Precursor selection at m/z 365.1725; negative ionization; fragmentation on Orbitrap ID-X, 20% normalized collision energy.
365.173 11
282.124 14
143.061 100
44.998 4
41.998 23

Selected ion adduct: [M-H]-
Formulas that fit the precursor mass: C14H23ClN10 (+0.6 ppm), C11H23F5N6O2 (-1.3 ppm), C19H22N6O2 (-1.8 ppm), C20H31O2PS (+4.2 ppm), C14H25F3N6S (-4.3 ppm); 33 CHNOPSFCl formulas within 5 ppm
Neutral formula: C19H22N6O2
MS2 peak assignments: 282.124 C16H16N3O2-; 143.061 C9H7N2-; 41.998 CNO-
Sum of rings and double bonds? 12
Suggested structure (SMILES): Cn1ncnc1C(=O)NC1CC(Cn2ccnc2-c2ccccc2)CC1O
